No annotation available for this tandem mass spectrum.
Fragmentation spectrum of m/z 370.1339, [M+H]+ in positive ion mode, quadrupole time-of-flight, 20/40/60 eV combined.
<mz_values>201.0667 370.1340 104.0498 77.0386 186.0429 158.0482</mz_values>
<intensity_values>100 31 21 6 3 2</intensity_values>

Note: [M+H]+ assumed; M = 370.1339 - 1.0073 = 369.1266 Da.
Formula: C18H19N5O2S, +1.8 ppm, RDBE 12 (one of 94 candidates at 10 ppm).
Explaining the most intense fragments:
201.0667 C11H9N2O2+, loss of C7H11N3S
77.0386 C6H5+, loss of C12H15N5O2S; phenyl
Structural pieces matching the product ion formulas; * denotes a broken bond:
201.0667 *C(=O)c1nn(-c2ccccc2)cc1OC
77.0386 *c1ccccc1
This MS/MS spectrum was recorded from COc1cn(-c2ccccc2)nc1C(=O)N1CCN(c2nccs2)CC1, which has the formula C18H19N5O2S.
